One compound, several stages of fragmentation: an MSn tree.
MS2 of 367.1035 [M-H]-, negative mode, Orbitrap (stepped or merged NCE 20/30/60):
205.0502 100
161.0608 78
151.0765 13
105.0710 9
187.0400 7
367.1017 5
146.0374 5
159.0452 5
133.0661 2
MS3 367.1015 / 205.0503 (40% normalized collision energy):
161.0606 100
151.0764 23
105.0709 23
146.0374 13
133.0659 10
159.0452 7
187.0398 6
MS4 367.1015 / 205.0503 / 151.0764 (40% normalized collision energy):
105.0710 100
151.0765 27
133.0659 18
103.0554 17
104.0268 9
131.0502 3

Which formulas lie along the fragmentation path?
C17H19O9-, minus C6H10O5 gives C11H9O4-
Molecular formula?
C17H20O9
Which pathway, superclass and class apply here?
Shikimates and Phenylpropanoids > Coumarins > Simple coumarins
Any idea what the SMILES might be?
O=C(O)CCc1cc2ccoc2cc1OC1OC(CO)C(O)C(O)C1O
Give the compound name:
Cnidioside A
